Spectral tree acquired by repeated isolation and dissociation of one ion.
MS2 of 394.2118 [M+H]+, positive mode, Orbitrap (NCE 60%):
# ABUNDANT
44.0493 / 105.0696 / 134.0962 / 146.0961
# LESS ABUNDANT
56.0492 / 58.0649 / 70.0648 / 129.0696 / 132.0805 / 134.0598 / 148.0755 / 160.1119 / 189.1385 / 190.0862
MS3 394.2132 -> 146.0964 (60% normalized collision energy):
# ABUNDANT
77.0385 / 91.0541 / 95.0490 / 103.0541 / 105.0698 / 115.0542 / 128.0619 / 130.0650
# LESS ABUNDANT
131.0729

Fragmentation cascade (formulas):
C23H28N3O3+ -(C13H16N2O3)-> C10H12N+
Formula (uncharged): C23H27N3O3. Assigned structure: O=C1NCCCN(CCC(=O)N2CCOc3ccccc32)C1Cc1ccccc1. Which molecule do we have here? 3-benzyl-4-[3-(3,4-dihydro-2H-1,4-benzoxazin-4-yl)-3-oxopropyl]-1,4-diazepan-2-one.
